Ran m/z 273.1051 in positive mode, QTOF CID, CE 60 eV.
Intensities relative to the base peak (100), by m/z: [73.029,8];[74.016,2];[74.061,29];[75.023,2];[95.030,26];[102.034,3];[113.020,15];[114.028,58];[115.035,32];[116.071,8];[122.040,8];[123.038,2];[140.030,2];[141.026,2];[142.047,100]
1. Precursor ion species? [M+H]+
2. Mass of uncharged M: 272.0972
3. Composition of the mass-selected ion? C12H15F2N2O3+
4. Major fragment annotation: 142.047 C7H6F2N+; 115.035 C6H5F2+; 114.028 C6H4F2+; 95.030 C6H4F+; 74.061 C3H8NO+
5. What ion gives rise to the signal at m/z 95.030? C6H4F+
6. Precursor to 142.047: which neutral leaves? C5H9NO3
7. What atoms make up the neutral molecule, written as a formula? C12H14F2N2O3
8. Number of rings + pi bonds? 6
9. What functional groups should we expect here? carboxylic acid, amide, tertiary amine, benzene ring, aryl fluoride
10. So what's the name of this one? 3-({[(3,5-difluorophenyl)carbamoyl]methyl}(methyl)amino)propanoic acid
11. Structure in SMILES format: c1(F)cc(F)cc(NC(=O)CN(C)CCC(=O)O)c1
